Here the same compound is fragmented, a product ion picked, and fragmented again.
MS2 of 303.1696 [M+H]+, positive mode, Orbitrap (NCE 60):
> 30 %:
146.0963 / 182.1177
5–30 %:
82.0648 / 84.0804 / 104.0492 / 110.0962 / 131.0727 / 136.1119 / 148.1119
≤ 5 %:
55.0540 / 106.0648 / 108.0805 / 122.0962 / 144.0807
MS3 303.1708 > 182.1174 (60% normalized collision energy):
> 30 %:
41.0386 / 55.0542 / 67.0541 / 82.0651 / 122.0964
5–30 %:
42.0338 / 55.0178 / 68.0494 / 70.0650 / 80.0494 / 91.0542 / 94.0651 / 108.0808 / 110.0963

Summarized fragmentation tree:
C17H23N2O3+ -(C7H7NO)-> C10H16NO2+
formula	C17H22N2O3
smiles	O=C(O)C1CCCN(C2CCCN(c3ccccc3)C2=O)C1
